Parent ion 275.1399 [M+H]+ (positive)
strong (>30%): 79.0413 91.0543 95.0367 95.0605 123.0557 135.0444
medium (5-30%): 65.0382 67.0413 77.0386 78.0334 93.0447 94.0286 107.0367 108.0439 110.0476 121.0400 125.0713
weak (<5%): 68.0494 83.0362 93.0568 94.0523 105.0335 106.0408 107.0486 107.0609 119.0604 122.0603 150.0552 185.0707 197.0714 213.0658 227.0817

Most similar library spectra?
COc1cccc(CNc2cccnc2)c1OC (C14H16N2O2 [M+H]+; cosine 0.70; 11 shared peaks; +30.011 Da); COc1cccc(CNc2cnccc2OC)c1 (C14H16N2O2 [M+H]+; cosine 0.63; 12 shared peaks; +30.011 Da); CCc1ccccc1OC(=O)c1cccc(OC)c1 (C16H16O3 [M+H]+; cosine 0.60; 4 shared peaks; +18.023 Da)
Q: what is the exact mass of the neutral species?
274.1317
Candidate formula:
C15H18N2O3
Formula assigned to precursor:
C15H19N2O3+
SMILES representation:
COc1ccncc1NCc1cccc(OC)c1OC
Instrument:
Bruker timsTOF Pro 2
Collision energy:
60 eV
Collision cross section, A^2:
164.8
